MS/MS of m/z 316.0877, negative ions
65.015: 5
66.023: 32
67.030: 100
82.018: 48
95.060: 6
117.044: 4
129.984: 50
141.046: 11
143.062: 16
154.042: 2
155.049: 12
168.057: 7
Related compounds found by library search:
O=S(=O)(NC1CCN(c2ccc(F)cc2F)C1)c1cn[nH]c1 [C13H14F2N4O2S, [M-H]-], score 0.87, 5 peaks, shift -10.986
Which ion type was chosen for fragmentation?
[M-H]-
Enter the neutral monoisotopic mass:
317.0946
Which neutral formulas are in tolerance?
C14H15N5O2S (+1.0 ppm), C8H18Cl2FN7O (+5.0 ppm), C10H23NO6S2 (-5.4 ppm); 54 CHNOPSFCl formulas within 10 ppm
Formula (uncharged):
C14H15N5O2S
Assigned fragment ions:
168.057 C10H6N3-, 67.030 C3H3N2-, 66.023 C3H2N2-
Structure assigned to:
N-[2-(3,5-dimethyl-1H-pyrazol-1-yl)phenyl]-1H-pyrazole-4-sulfonamide
Any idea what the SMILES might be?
Cc1cc(C)n(-c2ccccc2NS(=O)(=O)c2cn[nH]c2)n1
Which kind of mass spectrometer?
Bruker timsTOF Pro 2
Which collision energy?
60 eV
CCS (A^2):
169.9
